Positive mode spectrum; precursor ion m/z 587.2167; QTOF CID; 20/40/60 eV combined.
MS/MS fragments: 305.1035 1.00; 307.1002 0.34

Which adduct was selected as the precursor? [2M+Na]+
Determine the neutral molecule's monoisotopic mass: 282.1135
Suggest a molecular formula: C14H19ClN2O2
Composition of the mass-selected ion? C28H38Cl2N4NaO4+
